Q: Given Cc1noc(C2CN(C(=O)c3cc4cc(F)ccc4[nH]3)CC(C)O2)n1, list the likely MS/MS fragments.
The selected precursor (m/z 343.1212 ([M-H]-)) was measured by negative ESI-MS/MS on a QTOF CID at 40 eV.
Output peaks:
MAJOR [30-100%]: 134.042 [C8H5FN-], 217.078 [C12H10FN2O-]
MODERATE [5-30%]: 125.037, 133.034 [C8H4FN-], 159.035 [C9H4FN2-], 161.028, 173.052 [C10H6FN2-]
MINOR [0-5%]: 231.093 [C13H12FN2O-]
CCS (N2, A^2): 185.8
